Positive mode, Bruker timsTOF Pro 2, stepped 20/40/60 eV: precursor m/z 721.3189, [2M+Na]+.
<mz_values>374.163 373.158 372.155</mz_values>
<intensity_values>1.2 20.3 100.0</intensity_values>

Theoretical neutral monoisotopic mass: 349.1651
Proposed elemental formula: C18H19N7O
Exercise: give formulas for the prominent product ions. 372.155 C18H19N7NaO+
